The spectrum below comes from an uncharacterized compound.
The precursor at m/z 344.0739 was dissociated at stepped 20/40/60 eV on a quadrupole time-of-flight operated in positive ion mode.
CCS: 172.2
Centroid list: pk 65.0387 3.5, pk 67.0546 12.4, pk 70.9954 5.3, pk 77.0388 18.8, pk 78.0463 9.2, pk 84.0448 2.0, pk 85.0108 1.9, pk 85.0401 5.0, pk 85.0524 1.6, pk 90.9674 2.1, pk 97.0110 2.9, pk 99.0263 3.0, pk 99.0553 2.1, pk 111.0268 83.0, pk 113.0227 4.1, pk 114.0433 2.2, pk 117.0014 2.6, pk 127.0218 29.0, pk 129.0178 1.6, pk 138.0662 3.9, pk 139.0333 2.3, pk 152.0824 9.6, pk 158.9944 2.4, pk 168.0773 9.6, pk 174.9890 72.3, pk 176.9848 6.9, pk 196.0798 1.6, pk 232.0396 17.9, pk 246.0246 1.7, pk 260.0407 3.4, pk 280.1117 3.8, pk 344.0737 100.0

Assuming [M+H]+, what neutral mass results? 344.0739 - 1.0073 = 343.0666 Da.
Of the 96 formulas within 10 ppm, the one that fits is C13H17N3O4S2 (+1.7 ppm, RDBE 7).
What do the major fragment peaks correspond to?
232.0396 C7H10N3O4S+, loss of C6H8S
174.9890 C6H7O2S2+, loss of C7H11N3O2
168.0773 C7H10N3O2+, loss of C6H8O2S2
152.0824 C7H10N3O+, loss of C6H8O3S2
111.0268 C6H7S+, loss of C7H11N3O4S
Structure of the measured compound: 4-[(2,5-dimethylthiophen-3-yl)sulfonyl]-2-(5-methyl-1,3,4-oxadiazol-2-yl)morpholine, C13H17N3O4S2, Cc1nnc(C2CN(S(=O)(=O)c3cc(C)sc3C)CCO2)o1.
